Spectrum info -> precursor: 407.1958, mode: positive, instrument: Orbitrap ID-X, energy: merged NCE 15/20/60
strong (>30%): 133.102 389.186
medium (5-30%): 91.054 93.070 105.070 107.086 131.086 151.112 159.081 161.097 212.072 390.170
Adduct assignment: [M+H]+. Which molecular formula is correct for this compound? C24H26N2O4. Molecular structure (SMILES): NC(=O)c1cccc(Oc2ccc(NC(=O)C34CC5CC(CC(O)(C5)C3)C4)cc2)c1.
